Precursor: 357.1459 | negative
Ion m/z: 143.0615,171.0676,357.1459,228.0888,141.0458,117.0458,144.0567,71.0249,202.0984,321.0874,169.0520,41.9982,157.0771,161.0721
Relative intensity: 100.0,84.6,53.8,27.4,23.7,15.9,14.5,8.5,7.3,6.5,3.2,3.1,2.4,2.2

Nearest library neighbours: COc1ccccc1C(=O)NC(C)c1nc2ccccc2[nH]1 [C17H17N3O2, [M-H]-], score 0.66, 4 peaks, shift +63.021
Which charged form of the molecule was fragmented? [M-H]-
Which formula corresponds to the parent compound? C20H18N6O
Degrees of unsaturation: 15
Give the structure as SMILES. c1ccc2[nH]cc(CC(N)C(=O)NN=Cc3ccc4nccnc4c3)c2c1
So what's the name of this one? Rhosin
Which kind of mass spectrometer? Orbitrap ID-X, MSn scans merged into one pseudo-MS2
CE: merged NCE 20/30/40/60
